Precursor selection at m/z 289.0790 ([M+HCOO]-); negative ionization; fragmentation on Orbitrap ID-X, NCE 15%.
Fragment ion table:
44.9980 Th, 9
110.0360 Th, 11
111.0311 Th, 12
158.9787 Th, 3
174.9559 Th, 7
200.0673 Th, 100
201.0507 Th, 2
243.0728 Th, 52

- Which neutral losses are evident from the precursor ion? CH2O2 (formic acid from the adduct) to 243.0728
- Provide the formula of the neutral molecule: C8H12N4O5
- To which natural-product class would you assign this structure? Carbohydrates > Nucleosides
- Which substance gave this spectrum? 5-azacytidine
- SMILES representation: Nc1ncn(C2OC(CO)C(O)C2O)c(=O)n1
